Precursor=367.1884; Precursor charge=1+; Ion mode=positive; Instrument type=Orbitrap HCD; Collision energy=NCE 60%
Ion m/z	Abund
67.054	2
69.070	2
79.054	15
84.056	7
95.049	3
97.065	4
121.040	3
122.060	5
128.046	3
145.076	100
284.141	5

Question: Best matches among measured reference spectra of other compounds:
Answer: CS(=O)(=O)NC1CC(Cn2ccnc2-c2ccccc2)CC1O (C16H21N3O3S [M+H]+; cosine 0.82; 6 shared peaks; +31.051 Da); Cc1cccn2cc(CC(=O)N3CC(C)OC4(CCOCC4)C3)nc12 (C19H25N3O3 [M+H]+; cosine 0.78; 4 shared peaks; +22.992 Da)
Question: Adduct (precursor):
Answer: [M+H]+
Question: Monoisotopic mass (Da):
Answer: 366.1804
Question: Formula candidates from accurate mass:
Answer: C13H27ClF4N4O (+0.5 ppm), C13H28Cl2N8 (-0.8 ppm), C16H28F6S (-1.3 ppm), C18H26F4O3 (-1.9 ppm), C19H22N6O2 (+1.9 ppm); 34 CHNOPSFCl formulas within 5 ppm
Question: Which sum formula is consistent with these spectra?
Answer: C19H22N6O2
Question: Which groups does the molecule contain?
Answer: amide; alcohol; benzene ring; imidazole
Question: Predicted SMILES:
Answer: Cn1ncnc1C(=O)NC1CC(Cn2ccnc2-c2ccccc2)CC1O
